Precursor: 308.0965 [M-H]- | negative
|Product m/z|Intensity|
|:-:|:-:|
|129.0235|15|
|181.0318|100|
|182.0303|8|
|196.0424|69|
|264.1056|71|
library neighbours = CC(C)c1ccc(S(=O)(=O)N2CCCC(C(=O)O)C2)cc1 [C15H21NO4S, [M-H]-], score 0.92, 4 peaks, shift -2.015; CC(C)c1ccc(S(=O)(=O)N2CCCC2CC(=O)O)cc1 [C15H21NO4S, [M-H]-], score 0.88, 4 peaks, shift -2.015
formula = C15H19NO4S
neutral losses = CO2 (carbon dioxide) to 264.1056
groups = carboxylic acid; sulfonamide; benzene ring; piperidine
smiles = C1CC(C(=O)O)CN(S(=O)(=O)c2ccc3c(c2)CCC3)C1
instrument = Bruker timsTOF Pro 2
collision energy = 40 eV
ccs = 176.9
